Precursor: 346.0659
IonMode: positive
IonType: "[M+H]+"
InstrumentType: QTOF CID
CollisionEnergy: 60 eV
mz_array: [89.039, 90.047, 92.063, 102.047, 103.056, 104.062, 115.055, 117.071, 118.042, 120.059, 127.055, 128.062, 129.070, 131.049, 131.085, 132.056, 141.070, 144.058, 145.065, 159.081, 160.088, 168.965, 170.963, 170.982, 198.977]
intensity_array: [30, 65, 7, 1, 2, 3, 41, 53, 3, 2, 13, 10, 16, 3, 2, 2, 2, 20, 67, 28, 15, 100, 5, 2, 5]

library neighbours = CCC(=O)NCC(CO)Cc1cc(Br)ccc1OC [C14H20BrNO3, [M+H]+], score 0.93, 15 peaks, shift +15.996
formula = C14H20BrNO4
precursor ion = C14H21BrNO4+
fragments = 168.965 C7H6Br+; 145.065 C10H9O+; 117.071 C9H9+; 115.055 C9H7+; 90.047 C7H6+
smiles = COCC(=O)NCC(CO)Cc1cc(Br)ccc1OC
